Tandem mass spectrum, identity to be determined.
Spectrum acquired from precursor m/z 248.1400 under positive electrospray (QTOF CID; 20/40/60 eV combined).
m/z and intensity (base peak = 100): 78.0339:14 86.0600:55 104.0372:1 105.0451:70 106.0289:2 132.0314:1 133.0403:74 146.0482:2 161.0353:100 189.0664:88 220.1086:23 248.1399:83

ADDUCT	[M+H]+
FORMULA	C13H17N3O2
SMILES	N(C)(CC)C(=O)c1ccc2[nH]c(OCC)nc2c1
